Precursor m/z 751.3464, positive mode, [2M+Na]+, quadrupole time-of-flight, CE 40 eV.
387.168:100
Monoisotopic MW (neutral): 364.1787
Neutral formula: C22H24N2O3
Precursor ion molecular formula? C44H48N4NaO6+
